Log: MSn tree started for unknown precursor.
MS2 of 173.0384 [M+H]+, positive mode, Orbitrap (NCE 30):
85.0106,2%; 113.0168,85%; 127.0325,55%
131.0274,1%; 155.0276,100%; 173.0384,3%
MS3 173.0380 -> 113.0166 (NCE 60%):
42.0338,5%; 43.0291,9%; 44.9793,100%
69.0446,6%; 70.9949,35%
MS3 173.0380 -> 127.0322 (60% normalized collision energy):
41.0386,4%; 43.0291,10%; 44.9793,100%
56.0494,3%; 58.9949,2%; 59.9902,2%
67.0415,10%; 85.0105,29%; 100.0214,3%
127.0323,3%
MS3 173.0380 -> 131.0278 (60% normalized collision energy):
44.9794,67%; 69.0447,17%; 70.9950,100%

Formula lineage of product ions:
C6H9N2O2S+ -(C2H4O2)-> C4H5N2S+
C6H9N2O2S+ -(CH2O2)-> C5H7N2S+
C6H9N2O2S+ -(C2H2O)-> C4H7N2OS+
formula: C6H8N2O2S
smiles: Nc1nc(CCC(=O)O)cs1
